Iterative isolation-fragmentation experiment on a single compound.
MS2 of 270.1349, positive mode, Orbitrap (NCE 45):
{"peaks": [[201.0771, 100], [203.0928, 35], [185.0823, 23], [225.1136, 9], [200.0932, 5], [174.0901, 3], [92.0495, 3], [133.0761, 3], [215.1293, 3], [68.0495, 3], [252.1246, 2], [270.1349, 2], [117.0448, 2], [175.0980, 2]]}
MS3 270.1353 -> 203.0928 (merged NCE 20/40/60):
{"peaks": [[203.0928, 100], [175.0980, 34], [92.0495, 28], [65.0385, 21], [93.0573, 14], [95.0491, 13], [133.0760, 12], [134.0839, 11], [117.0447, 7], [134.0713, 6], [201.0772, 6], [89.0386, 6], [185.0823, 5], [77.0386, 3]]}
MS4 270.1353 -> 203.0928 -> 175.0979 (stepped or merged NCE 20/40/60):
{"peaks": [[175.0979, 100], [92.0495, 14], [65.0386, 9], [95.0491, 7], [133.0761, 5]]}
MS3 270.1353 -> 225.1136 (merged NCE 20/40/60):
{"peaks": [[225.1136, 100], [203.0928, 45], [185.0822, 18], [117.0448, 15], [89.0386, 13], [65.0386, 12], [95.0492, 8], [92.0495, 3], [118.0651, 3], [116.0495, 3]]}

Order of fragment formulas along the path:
C14H16N5O+ -(C4H5N)-> C10H11N4O+ -(CO)-> C9H11N4+
C14H16N5O+ -(CH3NO)-> C13H13N4+
What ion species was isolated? [M+H]+. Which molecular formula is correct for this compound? C14H15N5O. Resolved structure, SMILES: Cc1nc(NC(=O)C(C)(C)C#N)nn1-c1ccccc1.
